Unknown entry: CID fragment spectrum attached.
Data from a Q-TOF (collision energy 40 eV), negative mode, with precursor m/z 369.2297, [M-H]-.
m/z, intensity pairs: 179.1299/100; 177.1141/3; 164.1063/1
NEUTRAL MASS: 370.2369
FORMULA: C21H30N4O2
SMILES: CCc1nc(C2CCN(C(=O)Cc3ccc(OCC(C)C)cc3)CC2)n[nH]1
